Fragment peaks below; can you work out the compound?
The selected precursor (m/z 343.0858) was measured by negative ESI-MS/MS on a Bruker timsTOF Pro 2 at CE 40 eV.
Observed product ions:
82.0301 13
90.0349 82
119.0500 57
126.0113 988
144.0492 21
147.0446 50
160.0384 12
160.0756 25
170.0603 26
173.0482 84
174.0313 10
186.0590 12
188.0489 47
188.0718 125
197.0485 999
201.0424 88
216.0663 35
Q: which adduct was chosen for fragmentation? [M-H]-. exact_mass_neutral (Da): 344.0928. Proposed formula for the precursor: C18H16ClN2O3-. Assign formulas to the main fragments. 197.0485 C9H10ClN2O-, 188.0718 C11H10NO2-, 126.0113 C6H5ClN-, 119.0500 C8H7O-, 90.0349 C6H4N-. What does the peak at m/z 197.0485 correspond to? C9H10ClN2O-. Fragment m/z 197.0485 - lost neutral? C9H6O2. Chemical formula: C18H17ClN2O3. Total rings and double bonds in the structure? 11. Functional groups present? amide; benzene ring; aryl chloride. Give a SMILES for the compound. CN(CC(=O)Nc1ccccc1Cl)C(=O)C1COc2ccccc21. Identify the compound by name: N-(2-chlorophenyl)-2-[1-(2,3-dihydro-1-benzofuran-3-yl)-N-methylformamido]acetamide.
